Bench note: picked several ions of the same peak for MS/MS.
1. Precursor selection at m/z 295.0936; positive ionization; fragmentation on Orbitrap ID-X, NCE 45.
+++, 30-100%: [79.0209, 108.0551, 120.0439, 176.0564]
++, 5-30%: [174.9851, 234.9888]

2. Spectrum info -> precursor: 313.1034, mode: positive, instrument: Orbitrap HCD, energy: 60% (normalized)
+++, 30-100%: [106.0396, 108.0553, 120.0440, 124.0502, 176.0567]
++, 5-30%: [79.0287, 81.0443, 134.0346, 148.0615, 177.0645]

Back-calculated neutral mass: 312.0969 from 295.0936 as [M+H-H2O]+, 312.0961 from 313.1034 as [M+H]+.
- State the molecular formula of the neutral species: C14H12N6O3
- Formula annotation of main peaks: from the [M+H]+ precursor, 177.0645 C7H7N5O+; 176.0567 C7H6N5O+; 148.0615 C6H6N5+; 120.0440 C7H6NO+
- Suggested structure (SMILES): Nc1nc(=O)c2nc(CNc3ccc(C(=O)O)cc3)cnc2[nH]1
